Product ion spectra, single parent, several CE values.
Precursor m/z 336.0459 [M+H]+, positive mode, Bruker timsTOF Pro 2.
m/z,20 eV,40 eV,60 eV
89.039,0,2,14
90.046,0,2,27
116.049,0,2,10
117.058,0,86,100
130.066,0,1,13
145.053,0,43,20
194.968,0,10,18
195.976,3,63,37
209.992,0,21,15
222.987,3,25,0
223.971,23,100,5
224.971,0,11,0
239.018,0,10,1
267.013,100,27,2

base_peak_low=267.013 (C11H12BrN2O+); base_peak_high=117.058 (C8H7N+)
Peak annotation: 267.013 C11H12BrN2O+, 239.018 C10H12BrN2+, 223.971 C9H7BrNO+, 222.987 C9H8BrN2+, 195.976 C8H7BrN+, 194.968 C8H6BrN+, 130.066 C9H8N+, 117.058 C8H7N+. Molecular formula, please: C13H14BrN5O. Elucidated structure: O=C(NCCn1ccnn1)c1cc(Br)cnc1C1CC1.
